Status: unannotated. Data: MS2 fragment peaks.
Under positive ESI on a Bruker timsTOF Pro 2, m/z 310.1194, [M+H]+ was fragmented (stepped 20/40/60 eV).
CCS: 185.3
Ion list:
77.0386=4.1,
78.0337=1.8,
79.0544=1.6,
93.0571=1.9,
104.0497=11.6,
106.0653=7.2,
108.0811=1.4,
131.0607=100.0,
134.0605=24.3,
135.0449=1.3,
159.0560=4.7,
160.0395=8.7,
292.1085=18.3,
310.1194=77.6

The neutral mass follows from [M+H]+ as 310.1194 - 1.0073 = 309.1121 Da.
Note: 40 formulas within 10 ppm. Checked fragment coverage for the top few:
C10H15N9OS +0.3 ppm, 95%
C17H15N3O3 +2.5 ppm, 100%
C12H16ClN7O +5.3 ppm, 100%
C11H16N7O2P +5.9 ppm, 100%
Coverage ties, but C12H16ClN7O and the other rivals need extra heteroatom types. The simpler C17H15N3O3 is right (+2.5 ppm; RDBE 12).
Fragment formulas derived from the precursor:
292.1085 C17H14N3O2+, loss of water (H2O)
160.0395 C9H6NO2+, loss of C8H10N2O
134.0605 C8H8NO+, loss of C9H8N2O2
131.0607 C8H7N2+, loss of C9H9NO3
104.0497 C7H6N+, loss of C10H10N2O3
Pretty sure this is Cc1cc(NC(=O)Cc2c[nH]c3ncccc23)ccc1C(=O)O - formula checks out as C17H15N3O3.
